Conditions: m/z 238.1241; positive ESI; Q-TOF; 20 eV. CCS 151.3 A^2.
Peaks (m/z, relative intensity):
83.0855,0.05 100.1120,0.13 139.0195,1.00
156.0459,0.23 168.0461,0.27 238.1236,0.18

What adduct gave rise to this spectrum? [M+H-H2O]+
What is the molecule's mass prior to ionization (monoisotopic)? 255.1271
Precursor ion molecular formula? C13H17FNO2+
Which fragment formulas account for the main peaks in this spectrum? 168.0461 C8H7FNO2+; 156.0459 C7H7FNO2+; 139.0195 C7H4FO2+; 100.1120 C6H14N+; 83.0855 C6H11+
Which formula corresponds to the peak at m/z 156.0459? C7H7FNO2+
Proposed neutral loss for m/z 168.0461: C5H10
Formula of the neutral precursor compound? C13H18FNO3
Compute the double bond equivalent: 5
Please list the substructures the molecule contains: amide, phenol, alcohol, benzene ring, aryl fluoride
Write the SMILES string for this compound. CC(C)C(C)(O)CNC(=O)c1cc(F)ccc1O
